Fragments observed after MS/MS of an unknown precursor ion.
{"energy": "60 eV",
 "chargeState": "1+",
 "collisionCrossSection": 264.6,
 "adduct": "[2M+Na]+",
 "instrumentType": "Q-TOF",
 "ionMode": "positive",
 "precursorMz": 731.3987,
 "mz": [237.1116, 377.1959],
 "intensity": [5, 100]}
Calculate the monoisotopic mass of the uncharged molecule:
354.2056
Q: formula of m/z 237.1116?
C12H14N4Na+
Which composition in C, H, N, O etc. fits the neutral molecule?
C20H26N4O2
Total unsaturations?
10
Any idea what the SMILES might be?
O=C(CCC1CCCOC1)Nc1nc2ccccc2nc1N1CCCC1
